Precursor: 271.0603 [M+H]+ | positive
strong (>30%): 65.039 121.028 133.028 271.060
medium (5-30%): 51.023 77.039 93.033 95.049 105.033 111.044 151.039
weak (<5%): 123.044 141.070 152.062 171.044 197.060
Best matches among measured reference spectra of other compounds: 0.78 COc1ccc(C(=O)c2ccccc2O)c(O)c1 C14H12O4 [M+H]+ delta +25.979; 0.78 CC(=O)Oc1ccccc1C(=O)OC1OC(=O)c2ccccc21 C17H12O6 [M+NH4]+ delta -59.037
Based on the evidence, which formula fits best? C15H10O5
Precursor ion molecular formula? C15H11O5+
Propose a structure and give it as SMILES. O=c1cc(-c2ccc(O)c(O)c2O)oc2ccccc12
Name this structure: 2-D08
Instrument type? Orbitrap ID-X, MSn scans merged into one pseudo-MS2
Energy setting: merged NCE 20/40/60
